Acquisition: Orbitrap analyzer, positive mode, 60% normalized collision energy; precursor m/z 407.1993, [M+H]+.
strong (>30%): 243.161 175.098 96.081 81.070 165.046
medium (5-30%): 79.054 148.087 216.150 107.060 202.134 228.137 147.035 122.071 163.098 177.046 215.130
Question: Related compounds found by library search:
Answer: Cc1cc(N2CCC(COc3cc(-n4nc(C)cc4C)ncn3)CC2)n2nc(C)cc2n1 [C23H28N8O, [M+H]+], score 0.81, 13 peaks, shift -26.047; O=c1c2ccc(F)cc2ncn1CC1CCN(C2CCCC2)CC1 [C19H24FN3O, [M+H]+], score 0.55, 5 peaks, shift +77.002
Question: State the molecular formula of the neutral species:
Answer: C22H23FN6O
Question: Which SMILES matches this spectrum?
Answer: c1(=O)c2ccc(F)cc2ncn1CC1CCN(c2cc(C)nc3cc(C)nn23)CC1
